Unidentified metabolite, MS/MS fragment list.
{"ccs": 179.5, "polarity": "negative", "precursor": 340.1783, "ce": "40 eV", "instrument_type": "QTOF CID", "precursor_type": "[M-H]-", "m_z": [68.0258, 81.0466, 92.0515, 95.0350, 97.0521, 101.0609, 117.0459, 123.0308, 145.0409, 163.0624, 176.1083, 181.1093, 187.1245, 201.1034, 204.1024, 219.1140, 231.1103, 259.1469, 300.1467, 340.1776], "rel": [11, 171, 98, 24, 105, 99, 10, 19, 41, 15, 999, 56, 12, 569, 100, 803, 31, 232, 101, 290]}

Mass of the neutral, [M-H]- basis: 340.1783 + 1.0073 = 341.1856 Da
Elemental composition C18H23N5O2 (+1.2 ppm, RDBE 10), picked from 32 formulas within 10 ppm.
Annotated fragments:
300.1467 C15H18N5O2-, loss of C3H4
219.1140 C12H15N2O2-, loss of C6H7N3
201.1034 C12H13N2O-, loss of C6H9N3O
176.1083 C11H14NO-, loss of C7H8N4O
97.0521 C3H5N4-, loss of C15H17NO2
Each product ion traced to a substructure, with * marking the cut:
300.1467 *n1cnnc1CNC(=O)c1ccccc1NC(=O)C(C)(C)C
219.1140 *NC(=O)c1ccccc1NC(=O)C(C)(C)C
176.1083 *c1ccccc1NC(=O)C(C)(C)C
97.0521 *NCc1nncn1*
Solution: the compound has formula C18H23N5O2 and SMILES CC(C)(C)C(=O)Nc1ccccc1C(=O)NCc1nncn1C1CC1.
